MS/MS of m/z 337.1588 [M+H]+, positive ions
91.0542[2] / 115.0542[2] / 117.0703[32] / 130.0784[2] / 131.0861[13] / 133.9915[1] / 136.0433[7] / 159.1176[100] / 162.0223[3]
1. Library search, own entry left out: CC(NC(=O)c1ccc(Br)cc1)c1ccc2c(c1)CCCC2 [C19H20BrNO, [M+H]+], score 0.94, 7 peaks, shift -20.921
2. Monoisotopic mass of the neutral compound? 336.1508
3. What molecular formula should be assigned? C17H24N2O3S
4. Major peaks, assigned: 159.1176 C12H15+; 131.0861 C10H11+; 117.0703 C9H9+
5. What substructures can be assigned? sulfone, urea, benzene ring
6. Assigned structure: CC(NC(=O)N1CCS(=O)(=O)CC1)c1ccc2c(c1)CCCC2
7. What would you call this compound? 1,1-dioxo-N-[1-(5,6,7,8-tetrahydronaphthalen-2-yl)ethyl]-1lambda6-thiomorpholine-4-carboxamide
8. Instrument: Bruker timsTOF Pro 2
9. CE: 40 eV
10. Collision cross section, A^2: 186.0
